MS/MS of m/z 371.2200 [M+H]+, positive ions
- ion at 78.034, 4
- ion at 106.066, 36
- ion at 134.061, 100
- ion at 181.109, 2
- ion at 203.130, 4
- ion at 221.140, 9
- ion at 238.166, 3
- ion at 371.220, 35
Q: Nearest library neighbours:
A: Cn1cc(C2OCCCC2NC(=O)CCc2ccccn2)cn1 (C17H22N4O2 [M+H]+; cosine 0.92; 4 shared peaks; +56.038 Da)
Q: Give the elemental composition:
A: C19H26N6O2
Q: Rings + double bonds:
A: 10
Q: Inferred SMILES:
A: CN(C)c1cc(N2CC(O)CC2CNC(=O)CCc2ccccn2)ncn1
Q: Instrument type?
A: Bruker timsTOF Pro 2
Q: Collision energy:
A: stepped 20/40/60 eV
Q: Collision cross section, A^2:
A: 192.0
